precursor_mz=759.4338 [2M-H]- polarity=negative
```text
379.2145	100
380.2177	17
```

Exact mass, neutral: 380.2212. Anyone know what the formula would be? C22H28N4O2. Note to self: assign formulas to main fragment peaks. 379.2145 C22H27N4O2-. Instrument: Bruker timsTOF Pro 2. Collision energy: 20 eV. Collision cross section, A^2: 276.8.
